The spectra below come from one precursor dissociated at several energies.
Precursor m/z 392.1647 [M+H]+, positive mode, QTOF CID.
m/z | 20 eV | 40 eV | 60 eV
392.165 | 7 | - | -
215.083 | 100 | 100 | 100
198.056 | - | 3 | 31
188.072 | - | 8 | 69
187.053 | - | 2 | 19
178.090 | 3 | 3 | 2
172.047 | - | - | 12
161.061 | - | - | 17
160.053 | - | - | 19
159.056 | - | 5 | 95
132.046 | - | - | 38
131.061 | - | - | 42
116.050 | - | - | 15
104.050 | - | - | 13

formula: C19H25N3O4S
smiles: CCS(=O)(=O)C1CCN(Cc2c[nH]nc2-c2ccc3c(c2)OCCO3)CC1
